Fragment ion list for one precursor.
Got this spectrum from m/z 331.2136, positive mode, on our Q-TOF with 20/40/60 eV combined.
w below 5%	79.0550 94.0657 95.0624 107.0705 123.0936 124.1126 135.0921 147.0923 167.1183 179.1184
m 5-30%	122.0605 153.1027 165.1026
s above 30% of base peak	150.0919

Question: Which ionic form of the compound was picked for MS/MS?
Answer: [M+H]+
Question: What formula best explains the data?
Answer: C18H26N4O2
Question: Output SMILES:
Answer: CCn1c(C)cc(C(=O)NCC2CCOC2c2cnn(C)c2)c1C
